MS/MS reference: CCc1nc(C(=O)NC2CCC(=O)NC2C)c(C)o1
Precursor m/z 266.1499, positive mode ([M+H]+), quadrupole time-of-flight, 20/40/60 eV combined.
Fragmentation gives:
266.150 0.300; 249.124 0.203; 248.139 0.260; 155.082 0.165; 138.056 1.000; 112.076 0.396; 111.092 0.027; 110.060 0.106; 96.045 0.273; 95.049 0.029; 84.081 0.030; 70.065 0.057; 69.070 0.033; 68.049 0.061
CCS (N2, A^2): 165.3
